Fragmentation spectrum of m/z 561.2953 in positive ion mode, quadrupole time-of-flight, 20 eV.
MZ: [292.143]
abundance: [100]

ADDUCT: [2M+Na]+
FORMULA: C16H19N3O
RDBE: 9
